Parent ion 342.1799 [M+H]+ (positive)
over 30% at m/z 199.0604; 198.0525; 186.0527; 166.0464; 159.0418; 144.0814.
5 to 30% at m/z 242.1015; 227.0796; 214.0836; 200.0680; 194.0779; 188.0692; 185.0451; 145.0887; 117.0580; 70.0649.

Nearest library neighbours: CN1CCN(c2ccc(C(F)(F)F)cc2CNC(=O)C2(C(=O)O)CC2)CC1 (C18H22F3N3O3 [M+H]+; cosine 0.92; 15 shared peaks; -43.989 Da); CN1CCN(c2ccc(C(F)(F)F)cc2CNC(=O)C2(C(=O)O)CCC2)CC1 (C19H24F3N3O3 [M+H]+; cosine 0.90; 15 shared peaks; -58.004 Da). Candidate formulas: C16H27ClF3NO (-2.1 ppm), C17H22F3N3O (+3.3 ppm), C15H27N5S2 (+5.4 ppm), C13H29FN3O2PS (+7.1 ppm), C17H28ClN3S (+9.9 ppm); 40 CHNOPSFCl formulas within 10 ppm. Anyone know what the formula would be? C17H22F3N3O. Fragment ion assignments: 199.0604 C10H8F3N+; 198.0525 C10H7F3N+; 186.0527 C9H7F3N+; 166.0464 C9H6F2N+; 159.0418 C8H6F3+. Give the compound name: N-{[2-(4-methylpiperazin-1-yl)-5-(trifluoromethyl)phenyl]methyl}cyclopropanecarboxamide. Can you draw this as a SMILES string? CN1CCN(c2ccc(C(F)(F)F)cc2CNC(=O)C2CC2)CC1. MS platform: Bruker timsTOF Pro 2. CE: 60 eV. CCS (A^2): 176.2.
